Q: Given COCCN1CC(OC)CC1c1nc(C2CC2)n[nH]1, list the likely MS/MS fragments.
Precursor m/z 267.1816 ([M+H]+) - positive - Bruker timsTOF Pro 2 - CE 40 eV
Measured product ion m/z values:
78.0341 4 C5H4N+
94.0659 80 C6H8N+
100.0765 2 C5H10NO+
110.0722 8 C5H8N3+
126.0923 100 C7H12NO+
158.1189 59 C8H16NO2+
160.0880 4 C9H10N3+
